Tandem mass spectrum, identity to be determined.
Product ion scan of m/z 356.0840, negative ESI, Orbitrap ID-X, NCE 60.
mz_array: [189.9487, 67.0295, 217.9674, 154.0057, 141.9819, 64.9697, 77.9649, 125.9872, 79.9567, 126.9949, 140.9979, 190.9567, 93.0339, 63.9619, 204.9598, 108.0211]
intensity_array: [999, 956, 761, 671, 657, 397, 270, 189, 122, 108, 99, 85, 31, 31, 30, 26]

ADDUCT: [M-H]-
FORMULA: C15H20ClN3O3S
SMILES: O=S(=O)(NCCCn1ccnc1)c1ccc(Cl)c(OCCC)c1
